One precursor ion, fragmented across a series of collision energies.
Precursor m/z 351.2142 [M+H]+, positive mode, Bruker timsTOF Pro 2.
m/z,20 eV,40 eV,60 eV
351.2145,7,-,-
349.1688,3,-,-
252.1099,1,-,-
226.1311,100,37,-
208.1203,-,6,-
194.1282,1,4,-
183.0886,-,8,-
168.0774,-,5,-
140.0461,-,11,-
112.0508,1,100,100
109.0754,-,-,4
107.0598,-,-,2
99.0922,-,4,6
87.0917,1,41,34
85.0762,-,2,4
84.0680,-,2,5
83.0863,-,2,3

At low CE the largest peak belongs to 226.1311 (C9H16N5O2+); by high CE, 112.0508 (C4H6N3O+) is largest.
1. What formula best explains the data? C16H26N6O3
2. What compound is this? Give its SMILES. Cn1cnn(CC(=O)N2CCN(C(=O)NC3CCCCC3)CC2)c1=O
3. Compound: N-cyclohexyl-4-[2-(4-methyl-5-oxo-4,5-dihydro-1H-1,2,4-triazol-1-yl)acetyl]piperazine-1-carboxamide
